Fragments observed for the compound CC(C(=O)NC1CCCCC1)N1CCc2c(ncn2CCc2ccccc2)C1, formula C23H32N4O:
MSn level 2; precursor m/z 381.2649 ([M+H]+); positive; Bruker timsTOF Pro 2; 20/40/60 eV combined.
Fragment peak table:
m/z (Th),Abundance,Ion
199.124,100,C13H15N2+
381.265,68,C23H33N4O+
105.070,59,C8H9+
112.113,32,C7H14N+
183.150,11,C10H19N2O+
254.166,11,C16H20N3+
95.061,6,C5H7N2+
211.123,6,C14H15N2+
